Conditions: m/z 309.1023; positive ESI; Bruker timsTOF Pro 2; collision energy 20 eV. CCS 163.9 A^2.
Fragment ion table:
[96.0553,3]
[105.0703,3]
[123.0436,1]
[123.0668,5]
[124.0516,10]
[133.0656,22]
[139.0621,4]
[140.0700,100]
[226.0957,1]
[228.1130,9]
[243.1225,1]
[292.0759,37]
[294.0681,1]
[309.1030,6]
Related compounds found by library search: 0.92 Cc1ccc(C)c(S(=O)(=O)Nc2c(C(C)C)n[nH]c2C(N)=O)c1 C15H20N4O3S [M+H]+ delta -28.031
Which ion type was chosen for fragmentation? [M+H]+
Mass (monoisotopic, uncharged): 308.0943
Candidate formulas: C13H16N4O3S (+2.3 ppm), C12H18ClFN2O4 (+3.6 ppm), C11H18FN2O5P (+4.2 ppm), C12H18ClF5O (-5.2 ppm), C17H18ClFO2 (-9.5 ppm); 54 CHNOPSFCl formulas within 10 ppm
Which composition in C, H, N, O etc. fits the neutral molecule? C13H16N4O3S
Precursor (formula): C13H17N4O3S+
Which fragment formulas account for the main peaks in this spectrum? 292.0759 C13H14N3O3S+, 139.0621 C5H7N4O+, 124.0516 C5H6N3O+, 123.0668 C5H7N4+, 105.0703 C8H9+
Which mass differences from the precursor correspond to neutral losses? H3N (ammonia) to 292.0759
Molecular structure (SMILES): Cc1ccc(C)c(S(=O)(=O)Nc2c(C(N)=O)n[nH]c2C)c1
